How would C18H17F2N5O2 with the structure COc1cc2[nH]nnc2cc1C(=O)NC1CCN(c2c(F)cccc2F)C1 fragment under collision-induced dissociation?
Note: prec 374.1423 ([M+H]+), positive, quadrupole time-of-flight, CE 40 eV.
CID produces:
92.050; 20
106.005; 54
133.016; 603
140.031; 40
142.047; 21
148.040; 951
176.046; 999
182.078; 126
CCS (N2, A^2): 188.3
